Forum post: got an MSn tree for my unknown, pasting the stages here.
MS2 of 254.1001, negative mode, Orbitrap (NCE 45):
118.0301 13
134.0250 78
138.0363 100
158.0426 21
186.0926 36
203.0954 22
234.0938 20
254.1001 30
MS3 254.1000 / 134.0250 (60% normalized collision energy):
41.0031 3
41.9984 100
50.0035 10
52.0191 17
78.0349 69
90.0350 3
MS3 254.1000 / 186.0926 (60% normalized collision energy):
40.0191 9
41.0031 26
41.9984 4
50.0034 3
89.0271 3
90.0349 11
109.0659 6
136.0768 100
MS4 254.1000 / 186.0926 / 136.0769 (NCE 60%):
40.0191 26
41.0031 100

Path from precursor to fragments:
C13H14F2NO2-, minus C6H10F2 gives C7H4NO2-
C13H14F2NO2-, minus CH2F2O gives C12H12NO-, minus C4H2 gives C8H10NO-
1. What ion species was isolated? [M-H]-
2. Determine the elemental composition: C13H15F2NO2
3. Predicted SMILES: O=C(Nc1ccc(OC(F)F)cc1)C1CCCC1
